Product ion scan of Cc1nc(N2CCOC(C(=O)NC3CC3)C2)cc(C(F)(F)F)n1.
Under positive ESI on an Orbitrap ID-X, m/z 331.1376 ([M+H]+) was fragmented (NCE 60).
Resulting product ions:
s [> 30 %]: 163.0474; 177.0632; 190.0584; 204.0742; 218.0898; 246.0848
m [5–30 %]: 58.0648; 86.0596; 137.0318; 143.0412; 161.0318; 175.0676; 191.0661; 202.0584; 202.0787; 203.0425; 205.0582; 217.0821; 228.0744; 331.1378
